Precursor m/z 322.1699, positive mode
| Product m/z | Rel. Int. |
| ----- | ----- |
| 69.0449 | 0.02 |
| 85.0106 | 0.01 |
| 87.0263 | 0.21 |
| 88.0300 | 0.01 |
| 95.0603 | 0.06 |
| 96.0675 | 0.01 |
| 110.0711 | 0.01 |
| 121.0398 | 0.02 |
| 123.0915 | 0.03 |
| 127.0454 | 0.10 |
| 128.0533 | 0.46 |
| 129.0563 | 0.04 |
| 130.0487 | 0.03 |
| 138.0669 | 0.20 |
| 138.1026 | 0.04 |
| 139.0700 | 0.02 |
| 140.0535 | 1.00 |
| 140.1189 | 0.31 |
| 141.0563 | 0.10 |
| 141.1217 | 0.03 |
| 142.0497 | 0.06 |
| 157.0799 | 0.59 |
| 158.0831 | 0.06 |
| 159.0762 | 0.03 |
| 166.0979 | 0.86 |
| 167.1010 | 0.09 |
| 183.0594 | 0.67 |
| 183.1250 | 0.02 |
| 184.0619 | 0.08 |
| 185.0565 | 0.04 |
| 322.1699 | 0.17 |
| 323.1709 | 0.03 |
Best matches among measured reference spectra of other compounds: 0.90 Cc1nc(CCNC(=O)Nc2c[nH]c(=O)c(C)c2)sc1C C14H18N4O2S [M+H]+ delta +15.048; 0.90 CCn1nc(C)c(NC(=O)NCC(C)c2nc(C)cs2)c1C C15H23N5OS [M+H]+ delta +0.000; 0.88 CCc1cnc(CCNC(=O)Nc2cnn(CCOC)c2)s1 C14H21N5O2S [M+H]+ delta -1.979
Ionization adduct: [M+H]+
What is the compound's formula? C15H23N5OS
Write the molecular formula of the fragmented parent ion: C15H24N5OS+
Functional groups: urea; pyrazole; thiazole
Which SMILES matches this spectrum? CCn1nc(C)c(NC(=O)NCCc2nc(C)c(C)s2)c1C
Which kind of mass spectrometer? Bruker timsTOF Pro 2
CE: stepped 20/40/60 eV
Collision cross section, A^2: 180.3
